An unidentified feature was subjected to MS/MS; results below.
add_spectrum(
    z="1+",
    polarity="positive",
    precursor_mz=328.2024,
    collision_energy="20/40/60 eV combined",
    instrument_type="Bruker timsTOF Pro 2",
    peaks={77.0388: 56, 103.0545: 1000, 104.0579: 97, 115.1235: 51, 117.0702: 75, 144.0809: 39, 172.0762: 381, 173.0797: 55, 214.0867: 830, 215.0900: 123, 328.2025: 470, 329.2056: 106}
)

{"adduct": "[M+H]+", "neutral_mass": "327.1947", "precursor_ion": "C19H26N3O2+", "fragments": "214.0867 C13H12NO2+, 172.0762 C11H10NO+, 144.0809 C10H10N+, 115.1235 C6H15N2+, 77.0388 C6H5+", "diagnostic_ions": "77.0388 = phenyl", "formula": "C19H25N3O2", "rdbe": "9", "groups": "amide, secondary amine, benzene ring, piperazine", "smiles": "Cc1nc(CCC(=O)N2CC(C)NC(C)C2)oc1-c1ccccc1"}
